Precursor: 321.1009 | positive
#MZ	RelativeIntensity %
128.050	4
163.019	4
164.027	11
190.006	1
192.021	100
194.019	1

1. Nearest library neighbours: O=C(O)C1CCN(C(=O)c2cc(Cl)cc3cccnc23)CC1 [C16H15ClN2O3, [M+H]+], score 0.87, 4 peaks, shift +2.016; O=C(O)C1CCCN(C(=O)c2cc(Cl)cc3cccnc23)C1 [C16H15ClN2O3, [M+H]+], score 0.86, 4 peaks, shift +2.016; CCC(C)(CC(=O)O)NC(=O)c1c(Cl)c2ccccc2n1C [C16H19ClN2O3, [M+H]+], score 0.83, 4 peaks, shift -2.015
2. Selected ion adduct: [M+H]+
3. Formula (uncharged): C16H17ClN2O3
4. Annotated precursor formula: C16H18ClN2O3+
5. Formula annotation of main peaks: 192.021 C10H7ClNO+; 164.027 C9H7ClN+; 128.050 C9H6N+
6. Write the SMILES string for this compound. c1ccnc2c(Cl)ccc(C(=O)N3CCOC(COC)C3)c12
7. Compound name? 8-chloro-5-[2-(methoxymethyl)morpholine-4-carbonyl]quinoline
8. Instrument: Bruker timsTOF Pro 2
9. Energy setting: 40 eV
